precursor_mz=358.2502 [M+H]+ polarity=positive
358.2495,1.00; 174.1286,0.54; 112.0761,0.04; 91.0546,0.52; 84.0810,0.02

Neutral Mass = 357.2416
Candidate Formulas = C15H33F2N3O4 (-2.8 ppm), C21H31N3O2 (+3.6 ppm), C10H31N9O5 (-5.3 ppm); 21 CHNOPSFCl formulas within 10 ppm
Formula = C21H31N3O2
Precursor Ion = C21H32N3O2+
Fragments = 174.1286 C12H16N+; 112.0761 C6H10NO+; 91.0546 C7H7+
Diagnostic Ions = 91.0546 = benzyl/tropylium
Smiles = CC(=O)N1CCCC(C(=O)N(C)C2CCCN(Cc3ccccc3)C2)C1
Name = 1-acetyl-N-(1-benzylpiperidin-3-yl)-N-methylpiperidine-3-carboxamide
Instrument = Bruker timsTOF Pro 2
Collision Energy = stepped 20/40/60 eV
Ccs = 183.2
